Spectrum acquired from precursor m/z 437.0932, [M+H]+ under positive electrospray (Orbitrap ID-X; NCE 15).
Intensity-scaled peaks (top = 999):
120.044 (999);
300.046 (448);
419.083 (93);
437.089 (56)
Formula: C20H21ClN2O5S
Fragments: 419.083 C20H20ClN2O4S+; 300.046 C13H15ClNO3S+; 120.044 C7H6NO+
Name: 2-[5-(Azepane-1-sulfonyl)-2-chloro-benzoylamino]-benzoic acid
Smiles: O=C(Nc1ccccc1C(=O)O)c1cc(S(=O)(=O)N2CCCCCC2)ccc1Cl
